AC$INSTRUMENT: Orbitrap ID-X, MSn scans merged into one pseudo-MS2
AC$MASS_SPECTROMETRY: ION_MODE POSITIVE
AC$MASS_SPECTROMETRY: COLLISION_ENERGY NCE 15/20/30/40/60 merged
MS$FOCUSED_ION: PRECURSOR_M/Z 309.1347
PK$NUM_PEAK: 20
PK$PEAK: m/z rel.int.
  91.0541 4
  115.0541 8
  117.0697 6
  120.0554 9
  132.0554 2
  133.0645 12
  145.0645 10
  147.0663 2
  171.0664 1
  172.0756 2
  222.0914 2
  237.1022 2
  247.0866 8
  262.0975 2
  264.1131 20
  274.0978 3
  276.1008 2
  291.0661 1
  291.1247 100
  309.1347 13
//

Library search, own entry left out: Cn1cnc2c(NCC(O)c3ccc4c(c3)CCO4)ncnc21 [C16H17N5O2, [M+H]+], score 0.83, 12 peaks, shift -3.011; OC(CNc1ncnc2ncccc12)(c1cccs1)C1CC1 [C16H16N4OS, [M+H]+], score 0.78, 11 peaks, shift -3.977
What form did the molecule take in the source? [M+H]+
Formulas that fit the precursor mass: C8H18FN8O2P (0.0 ppm), C17H16N4O2 (+0.3 ppm), C14H25FO2S2 (-1.9 ppm), C14H17FN4O3 (-3.4 ppm); 18 CHNOPSFCl formulas within 5 ppm
Molecular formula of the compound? C17H16N4O2
Which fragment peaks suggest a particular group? 91.0541 = benzyl/tropylium
Connectivity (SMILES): OC(CNc1ncnc2ncccc12)c1ccc2c(c1)CCO2
